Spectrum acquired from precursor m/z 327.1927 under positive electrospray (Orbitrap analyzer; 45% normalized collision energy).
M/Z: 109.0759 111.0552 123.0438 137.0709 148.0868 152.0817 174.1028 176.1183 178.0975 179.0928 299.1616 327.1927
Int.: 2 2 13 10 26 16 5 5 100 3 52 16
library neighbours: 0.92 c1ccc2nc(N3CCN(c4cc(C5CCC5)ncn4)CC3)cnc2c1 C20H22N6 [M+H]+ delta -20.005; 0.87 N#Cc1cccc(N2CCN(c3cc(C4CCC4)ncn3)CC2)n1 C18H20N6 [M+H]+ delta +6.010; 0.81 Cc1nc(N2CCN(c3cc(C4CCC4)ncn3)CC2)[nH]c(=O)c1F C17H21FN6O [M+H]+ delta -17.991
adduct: [M+H]+
candidate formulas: C17H22N6O (-0.3 ppm), C9H26N8O3S (+1.7 ppm), C15H32FO2PS (+2.9 ppm); 17 CHNOPSFCl formulas within 5 ppm
formula: C17H22N6O
fragments: 299.1616 C15H19N6O+, 178.0975 C9H12N3O+, 152.0817 C7H10N3O+, 148.0868 C8H10N3+, 137.0709 C7H9N2O+
groups: methoxy, piperazine, pyrimidine
smiles: COc1cc(N2CCN(c3cc(C4CCC4)ncn3)CC2)ncn1
